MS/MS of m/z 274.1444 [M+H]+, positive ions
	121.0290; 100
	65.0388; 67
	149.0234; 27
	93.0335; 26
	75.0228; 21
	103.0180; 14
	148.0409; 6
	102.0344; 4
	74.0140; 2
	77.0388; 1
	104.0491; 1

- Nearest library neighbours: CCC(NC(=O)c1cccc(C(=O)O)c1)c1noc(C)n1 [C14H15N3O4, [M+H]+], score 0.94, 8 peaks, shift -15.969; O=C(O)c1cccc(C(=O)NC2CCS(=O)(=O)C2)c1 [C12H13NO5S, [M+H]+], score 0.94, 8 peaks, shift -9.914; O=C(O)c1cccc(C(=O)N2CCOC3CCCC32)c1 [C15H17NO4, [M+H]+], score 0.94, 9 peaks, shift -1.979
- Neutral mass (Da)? 273.1365
- Molecular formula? C16H19NO3
- Annotate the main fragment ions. 149.0234 C8H5O3+, 148.0409 C8H6NO2+, 121.0290 C7H5O2+, 103.0180 C7H3O+, 93.0335 C6H5O+, 75.0228 C6H3+, 65.0388 C5H5+
- Structure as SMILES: C=CCN(C(=O)c1cccc(C(=O)O)c1)C1CCCC1
- MS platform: Bruker timsTOF Pro 2
- CE: 60 eV
- CCS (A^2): 164.5
